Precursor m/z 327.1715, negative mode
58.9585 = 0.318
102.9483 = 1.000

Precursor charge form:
[M-H]-
Formula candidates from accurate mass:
C19H24N2O3 (+0.3 ppm), C9H22F2N8O3 (+1.5 ppm), C13H30Cl2N4O (-2.7 ppm), C16H25FN2O4 (-3.2 ppm), C16H31ClF2S (-4.7 ppm); 19 CHNOPSFCl formulas within 5 ppm
Give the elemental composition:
C19H24N2O3
Formula, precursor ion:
C19H23N2O3-
MS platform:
Orbitrap ID-X
Which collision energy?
NCE 60
